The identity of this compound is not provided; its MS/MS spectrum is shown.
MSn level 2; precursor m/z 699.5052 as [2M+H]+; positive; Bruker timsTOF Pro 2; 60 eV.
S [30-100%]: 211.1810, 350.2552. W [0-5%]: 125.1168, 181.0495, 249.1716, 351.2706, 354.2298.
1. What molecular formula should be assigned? C18H31N5O2
2. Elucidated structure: c1(C)n[nH]c(C)c1NC(=O)CN1CCCC(CNC(=O)C(C)(C)C)C1
